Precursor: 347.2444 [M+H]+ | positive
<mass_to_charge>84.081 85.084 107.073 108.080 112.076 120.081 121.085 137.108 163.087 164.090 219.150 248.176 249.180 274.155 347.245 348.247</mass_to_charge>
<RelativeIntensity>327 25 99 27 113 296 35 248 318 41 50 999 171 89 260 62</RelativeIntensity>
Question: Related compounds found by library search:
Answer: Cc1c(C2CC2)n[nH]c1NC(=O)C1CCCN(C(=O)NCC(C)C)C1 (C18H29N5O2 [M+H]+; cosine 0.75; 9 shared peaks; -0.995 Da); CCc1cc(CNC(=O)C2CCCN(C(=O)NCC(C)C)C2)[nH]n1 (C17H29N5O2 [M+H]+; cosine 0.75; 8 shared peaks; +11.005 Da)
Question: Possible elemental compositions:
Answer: C19H30N4O2 (+0.7 ppm), C12H30N10S (-1.3 ppm), C14H31ClN8 (+3.2 ppm), C14H30F4N4O (+4.5 ppm), C18H35ClN2O2 (-4.6 ppm); 16 CHNOPSFCl formulas within 10 ppm
Question: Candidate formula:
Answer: C19H30N4O2
Question: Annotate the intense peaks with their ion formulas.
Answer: 274.155 C15H20N3O2+, 248.176 C14H22N3O+, 163.087 C9H11N2O+, 137.108 C8H13N2+, 120.081 C8H10N+, 112.076 C6H10NO+, 107.073 C7H9N+, 84.081 C5H10N+
Question: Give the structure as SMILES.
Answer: Cc1ccc(CCNC(=O)C2CCCN(C(=O)NCC(C)C)C2)cn1
Question: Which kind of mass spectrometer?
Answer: Bruker timsTOF Pro 2
Question: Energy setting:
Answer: 20/40/60 eV combined
Question: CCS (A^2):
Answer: 181.9
